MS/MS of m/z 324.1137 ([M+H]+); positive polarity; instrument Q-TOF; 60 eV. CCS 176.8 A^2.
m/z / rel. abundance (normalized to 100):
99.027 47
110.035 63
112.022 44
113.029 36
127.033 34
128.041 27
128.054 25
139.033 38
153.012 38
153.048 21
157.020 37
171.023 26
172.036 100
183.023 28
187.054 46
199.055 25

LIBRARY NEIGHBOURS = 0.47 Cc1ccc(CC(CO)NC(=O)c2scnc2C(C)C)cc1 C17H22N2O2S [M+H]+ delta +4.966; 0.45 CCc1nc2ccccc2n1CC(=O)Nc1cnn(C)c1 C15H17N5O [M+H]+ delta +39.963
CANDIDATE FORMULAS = C10H16ClF2N7O (-2.7 ppm), C14H23Cl2NO3 (+2.9 ppm), C12H19ClF5NO (-3.4 ppm), C13H17N5O3S (+3.8 ppm), C7H20Cl2FN7O2 (+7.6 ppm); 54 CHNOPSFCl formulas within 10 ppm
FORMULA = C13H17N5O3S
PRECURSOR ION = C13H18N5O3S+
SMILES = C(C)OC(=O)c1sc(NC(=O)c2n[nH]nc2C)nc1C(C)C
